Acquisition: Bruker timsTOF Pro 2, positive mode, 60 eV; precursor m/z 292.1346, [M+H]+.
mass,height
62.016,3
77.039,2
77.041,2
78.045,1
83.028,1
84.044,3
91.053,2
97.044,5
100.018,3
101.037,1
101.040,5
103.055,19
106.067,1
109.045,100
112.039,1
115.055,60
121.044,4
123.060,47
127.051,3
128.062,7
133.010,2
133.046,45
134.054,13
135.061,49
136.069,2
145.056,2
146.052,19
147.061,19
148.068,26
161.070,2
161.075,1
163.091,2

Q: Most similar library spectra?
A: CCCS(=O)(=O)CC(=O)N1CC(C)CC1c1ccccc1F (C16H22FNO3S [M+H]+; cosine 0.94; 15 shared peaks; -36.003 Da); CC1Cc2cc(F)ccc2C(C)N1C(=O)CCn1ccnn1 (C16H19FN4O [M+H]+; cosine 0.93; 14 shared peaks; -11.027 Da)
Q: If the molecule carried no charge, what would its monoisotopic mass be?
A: 291.1271
Q: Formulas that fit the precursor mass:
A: C16H18FNO3 (+0.9 ppm), C13H23Cl2N3 (+1.4 ppm), C9H18FN7OS (-1.5 ppm), C9H15F2N7O2 (+6.2 ppm), C14H15F2N5 (-7.7 ppm); 22 CHNOPSFCl formulas within 10 ppm
Q: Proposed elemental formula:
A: C16H18FNO3
Q: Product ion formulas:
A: 135.061 C9H8F+, 123.060 C8H8F+, 109.045 C7H6F+
Q: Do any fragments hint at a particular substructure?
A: 109.045 = fluorobenzyl
Q: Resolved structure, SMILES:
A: CC1CCc2c(F)cccc2C1NC(=O)C1CC1C(=O)O
Q: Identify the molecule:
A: 2-[(5-fluoro-2-methyl-1,2,3,4-tetrahydronaphthalen-1-yl)carbamoyl]cyclopropane-1-carboxylic acid
